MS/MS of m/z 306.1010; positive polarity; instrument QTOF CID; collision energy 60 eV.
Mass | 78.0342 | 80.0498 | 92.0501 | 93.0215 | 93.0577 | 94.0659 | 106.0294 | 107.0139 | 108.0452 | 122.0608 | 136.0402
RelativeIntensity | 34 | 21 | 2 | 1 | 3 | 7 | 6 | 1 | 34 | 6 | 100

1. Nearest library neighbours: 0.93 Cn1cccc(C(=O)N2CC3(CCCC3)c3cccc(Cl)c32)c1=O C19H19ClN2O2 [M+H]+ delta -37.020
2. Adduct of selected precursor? [M+H]+
3. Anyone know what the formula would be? C15H16ClN3O2
4. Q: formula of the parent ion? C15H17ClN3O2+
5. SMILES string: CN(C)c1ccc(Cl)cc1NC(=O)c1cccn(C)c1=O
